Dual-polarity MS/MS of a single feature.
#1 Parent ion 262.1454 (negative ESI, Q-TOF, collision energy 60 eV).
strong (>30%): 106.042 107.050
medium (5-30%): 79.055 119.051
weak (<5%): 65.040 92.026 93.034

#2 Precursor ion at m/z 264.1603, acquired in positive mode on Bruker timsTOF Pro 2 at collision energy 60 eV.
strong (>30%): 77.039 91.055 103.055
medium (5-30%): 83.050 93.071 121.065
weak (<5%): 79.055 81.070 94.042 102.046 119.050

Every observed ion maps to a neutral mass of 263.1527 from 262.1454 as [M-H]-; 263.1530 from 264.1603 as [M+H]+.
Neutral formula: C15H21NO3. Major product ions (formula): from the [M-H]- precursor, 119.051 C8H7O-; 107.050 C7H7O-; 106.042 C7H6O-; 92.026 C6H4O-; 79.055 C6H7-. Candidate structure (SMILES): O=C(CC1CCOCC1)NCCc1cccc(O)c1.
